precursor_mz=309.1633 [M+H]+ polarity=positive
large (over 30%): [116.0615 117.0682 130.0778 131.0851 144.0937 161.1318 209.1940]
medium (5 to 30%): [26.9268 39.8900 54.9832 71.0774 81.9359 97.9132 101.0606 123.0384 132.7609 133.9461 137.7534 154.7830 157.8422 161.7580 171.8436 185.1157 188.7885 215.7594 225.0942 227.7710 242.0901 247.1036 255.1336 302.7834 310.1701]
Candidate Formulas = C16H24N2O2S (+0.6 ppm), C11H25ClN6S (+3.3 ppm), C21H21FO (-5.3 ppm), C9H21FN8OS (+5.6 ppm); 27 CHNOPSFCl formulas within 10 ppm
Formula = C16H24N2O2S
Precursor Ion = C16H25N2O2S+
Fragments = 247.1036 C14H17NOS+; 225.0942 C12H17O2S+; 161.1318 C12H17+; 144.0937 C11H12+
Smiles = Cc1cc(C(C)(C)C)cc(C)c1S(=O)(=O)NC(C)CC#N
Instrument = Bruker timsTOF Pro 2
Collision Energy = 20/40/60 eV combined
Ccs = 187.0
